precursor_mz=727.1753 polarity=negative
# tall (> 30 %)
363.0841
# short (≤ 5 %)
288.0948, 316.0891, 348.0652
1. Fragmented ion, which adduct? [2M-H]-
2. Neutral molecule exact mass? 364.0915
3. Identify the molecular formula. C17H20N2O3S2
4. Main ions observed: 363.0841 C17H19N2O3S2-
5. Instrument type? Bruker timsTOF Pro 2
6. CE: stepped 20/40/60 eV
7. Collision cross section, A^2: 265.0
